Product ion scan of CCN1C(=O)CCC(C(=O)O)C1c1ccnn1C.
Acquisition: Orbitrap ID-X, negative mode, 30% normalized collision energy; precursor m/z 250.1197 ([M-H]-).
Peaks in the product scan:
```text
{54.0344, 39} (C3H4N-);
{81.0453, 304} (C4H5N2-);
{119.0609, 21} (C7H7N2-);
{135.0921, 1000} (C8H11N2-);
{206.1290, 102} (C11H16N3O-);
{250.1188, 77} (C12H16N3O3-)
```
